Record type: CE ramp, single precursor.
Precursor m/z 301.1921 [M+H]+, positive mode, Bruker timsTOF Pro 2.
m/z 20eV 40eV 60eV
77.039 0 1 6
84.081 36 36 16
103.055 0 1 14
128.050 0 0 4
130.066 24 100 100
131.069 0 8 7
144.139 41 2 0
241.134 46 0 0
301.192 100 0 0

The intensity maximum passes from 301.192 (C18H25N2O2+) at low energy to 130.066 (C9H8N+) at high energy.
FRAGMENTS: 241.134 C15H17N2O+; 144.139 C8H18NO+; 130.066 C9H8N+; 84.081 C5H10N+
FORMULA: C18H24N2O2
SMILES: CCCOC1CCCN(C(=O)Cc2c[nH]c3ccccc23)C1
